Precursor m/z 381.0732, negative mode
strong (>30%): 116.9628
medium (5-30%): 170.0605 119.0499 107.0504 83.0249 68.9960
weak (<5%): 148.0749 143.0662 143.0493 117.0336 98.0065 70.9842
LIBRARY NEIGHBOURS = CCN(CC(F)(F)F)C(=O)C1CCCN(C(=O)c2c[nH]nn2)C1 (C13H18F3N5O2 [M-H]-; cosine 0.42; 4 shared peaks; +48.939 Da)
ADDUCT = [M+HCOO]-
FORMULA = C13H15F3N2O3S
FRAGMENTS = 116.9628 CF3OS-, 107.0504 C7H7O-, 68.9960 CF3-
SMILES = O=C(NCCS(=O)C(F)(F)F)NC1COc2ccccc2C1
INSTRUMENT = Bruker timsTOF Pro 2
COLLISION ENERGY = 60 eV
CCS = 184.9
